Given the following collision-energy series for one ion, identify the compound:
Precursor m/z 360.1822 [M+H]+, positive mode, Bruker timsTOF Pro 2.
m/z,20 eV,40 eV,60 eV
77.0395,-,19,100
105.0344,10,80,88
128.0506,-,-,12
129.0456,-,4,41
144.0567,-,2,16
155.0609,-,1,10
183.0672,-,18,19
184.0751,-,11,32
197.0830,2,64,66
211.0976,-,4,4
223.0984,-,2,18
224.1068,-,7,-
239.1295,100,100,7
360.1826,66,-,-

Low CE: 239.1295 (C14H15N4+) most intense. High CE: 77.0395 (C6H5+) most intense.
1. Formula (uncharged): C21H21N5O
2. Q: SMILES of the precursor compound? c12nc(C(CC(C)C)NC(=O)c3ccccc3)nn1cnc1ccccc12
